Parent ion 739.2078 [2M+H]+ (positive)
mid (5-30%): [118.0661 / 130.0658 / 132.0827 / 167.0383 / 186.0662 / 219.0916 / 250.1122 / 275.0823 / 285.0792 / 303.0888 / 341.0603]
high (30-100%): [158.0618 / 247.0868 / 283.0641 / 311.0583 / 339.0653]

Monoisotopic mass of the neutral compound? 369.0993. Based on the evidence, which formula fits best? C18H16ClN5O2. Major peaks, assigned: 186.0662 C10H8N3O+; 118.0661 C8H8N+. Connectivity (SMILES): CNC(=O)c1ccc(Cl)c(NC(=O)c2cn(-c3cccc(C)c3)nn2)c1. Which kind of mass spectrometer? Bruker timsTOF Pro 2. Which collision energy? 60 eV. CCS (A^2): 262.6.
